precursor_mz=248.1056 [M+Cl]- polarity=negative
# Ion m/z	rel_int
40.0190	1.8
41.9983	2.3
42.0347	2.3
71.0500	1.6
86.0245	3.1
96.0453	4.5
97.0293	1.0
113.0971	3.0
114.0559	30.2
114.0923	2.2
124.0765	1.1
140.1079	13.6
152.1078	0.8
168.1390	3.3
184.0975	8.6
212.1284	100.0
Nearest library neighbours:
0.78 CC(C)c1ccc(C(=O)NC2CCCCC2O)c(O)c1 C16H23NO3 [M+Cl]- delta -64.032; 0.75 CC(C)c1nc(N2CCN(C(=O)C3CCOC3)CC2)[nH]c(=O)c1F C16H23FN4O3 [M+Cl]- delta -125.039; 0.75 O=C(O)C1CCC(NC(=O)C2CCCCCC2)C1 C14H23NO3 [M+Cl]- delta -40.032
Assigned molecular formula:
C11H19NO3
Major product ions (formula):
212.1284 C11H18NO3-, 140.1079 C8H14NO-, 114.0559 C5H8NO2-
Losses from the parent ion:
ClH (hydrogen chloride) to 212.1284
Diagnostic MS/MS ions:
41.9983 = cyanate
Contained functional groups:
carboxylic acid; amide
What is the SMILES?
CC(C)C(C)C(=O)NC1(C(=O)O)CCC1
Instrument:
Orbitrap ID-X, MSn scans merged into one pseudo-MS2
Which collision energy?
NCE 15/20/40/60 merged
